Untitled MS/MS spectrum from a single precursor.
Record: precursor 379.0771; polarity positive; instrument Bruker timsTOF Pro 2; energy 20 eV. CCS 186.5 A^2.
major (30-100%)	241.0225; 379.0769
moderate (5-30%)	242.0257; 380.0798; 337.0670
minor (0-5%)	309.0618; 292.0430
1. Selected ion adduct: [M+H]+
2. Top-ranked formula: C15H9F3N6O3
3. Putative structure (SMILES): Cc1nc(Cc2noc(-c3ccc(-c4noc(C(F)(F)F)n4)cc3)n2)no1
